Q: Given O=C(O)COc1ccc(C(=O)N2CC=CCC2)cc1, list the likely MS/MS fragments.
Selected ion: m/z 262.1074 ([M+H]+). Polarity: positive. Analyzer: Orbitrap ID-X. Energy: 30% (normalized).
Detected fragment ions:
+++, above 30% of base peak | 179.034 [C9H7O4+]
++, 5-30% | 262.108 [C14H16NO4+]; 162.055 [C9H8NO2+]; 67.054 [C5H7+]
+, below 5% | 121.029 [C7H5O2+]; 110.060 [C6H8NO+]
